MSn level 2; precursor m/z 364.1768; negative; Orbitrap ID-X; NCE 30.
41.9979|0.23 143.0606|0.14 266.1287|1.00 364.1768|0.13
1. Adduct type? [M-H]-
2. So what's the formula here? C20H23N5O2
3. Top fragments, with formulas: 266.1287 C16H16N3O-; 41.9979 CNO-
4. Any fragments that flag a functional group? 41.9979 = cyanate
5. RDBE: 12
6. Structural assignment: CCc1noc(C2(NC(=O)c3cc(-c4ccccc4)n[nH]3)CCCCC2)n1
7. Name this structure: N-[1-(3-ETHYL-1,2,4-OXADIAZOL-5-YL)CYCLOHEXYL]-3-PHENYL-1H-PYRAZOLE-5-CARBOXAMIDE
